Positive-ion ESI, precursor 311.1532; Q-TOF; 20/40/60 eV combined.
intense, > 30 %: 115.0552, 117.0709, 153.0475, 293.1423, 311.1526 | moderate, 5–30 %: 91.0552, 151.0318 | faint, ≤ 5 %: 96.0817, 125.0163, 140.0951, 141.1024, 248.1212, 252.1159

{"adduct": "[M+H]+", "formula": "C16H23ClN2O2", "smiles": "CCc1cccc(Cl)c1CN1CCCC(O)(CC(N)=O)C1"}
